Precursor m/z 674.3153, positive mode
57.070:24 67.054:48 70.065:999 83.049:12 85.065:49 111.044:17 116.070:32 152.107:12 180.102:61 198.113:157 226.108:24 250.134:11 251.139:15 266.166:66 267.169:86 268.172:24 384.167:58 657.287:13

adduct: [M+NH4]+
formula: C30H44N2O14
name: amyloid P-IN-1
smiles: O=C(OCOC(=O)C1CCCN1C(=O)CCCCC(=O)N1CCCC1C(=O)OCOC(=O)OC1CCOCC1)OC1CCOCC1
instrument: Orbitrap ID-X
collision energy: NCE 15/20/60 merged
